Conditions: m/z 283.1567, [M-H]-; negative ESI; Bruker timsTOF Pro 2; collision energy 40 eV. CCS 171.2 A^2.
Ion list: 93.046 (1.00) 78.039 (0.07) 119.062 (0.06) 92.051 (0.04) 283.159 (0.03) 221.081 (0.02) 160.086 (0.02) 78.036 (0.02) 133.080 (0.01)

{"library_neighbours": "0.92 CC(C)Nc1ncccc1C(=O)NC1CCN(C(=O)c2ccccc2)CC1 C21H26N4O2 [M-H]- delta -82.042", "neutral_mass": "284.1637", "candidate_formulas": "C8H22ClFN8 (-0.1 ppm), C16H20N4O (+0.9 ppm), C13H21FN4O2 (-3.1 ppm), C15H25ClN2O (-5.5 ppm), C10H25ClN4O3 (+8.7 ppm); 17 CHNOPSFCl formulas within 10 ppm", "formula": "C16H20N4O", "fragments": "119.062 C7H7N2-, 93.046 C5H5N2-, 92.051 C6H6N-", "smiles": "N(C(=O)c1cccnc1NC(C)C)C(C)c1ccncc1"}
